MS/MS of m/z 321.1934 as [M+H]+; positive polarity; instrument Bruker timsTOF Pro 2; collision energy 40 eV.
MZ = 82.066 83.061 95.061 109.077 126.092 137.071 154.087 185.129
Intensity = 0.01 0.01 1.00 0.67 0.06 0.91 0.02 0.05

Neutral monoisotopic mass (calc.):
320.1848
Calculated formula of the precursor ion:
C16H25N4O3+
Product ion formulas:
137.071 C7H9N2O+, 109.077 C6H9N2+, 95.061 C5H7N2+
Assign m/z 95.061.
C5H7N2+
Interpret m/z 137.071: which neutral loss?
C9H16N2O2
Suggest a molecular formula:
C16H24N4O3
How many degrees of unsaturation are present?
7
Structural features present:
amide, pyrrolidine, pyrazole
Identify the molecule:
(3aR,7aR)-N-methyl-2-[3-(1-methyl-1H-pyrazol-3-yl)propanoyl]-octahydropyrano[3,4-c]pyrrole-7a-carboxamide
Top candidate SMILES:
O1CCC2(C(=O)NC)CN(C(=O)CCc3ccn(C)n3)CC2C1
